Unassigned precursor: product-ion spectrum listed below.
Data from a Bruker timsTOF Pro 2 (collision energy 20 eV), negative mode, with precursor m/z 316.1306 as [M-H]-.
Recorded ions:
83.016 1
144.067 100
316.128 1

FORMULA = C16H19N3O4
SMILES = Cn1nc(CC(=O)N2CCOCC2CC(=O)O)c2ccccc21
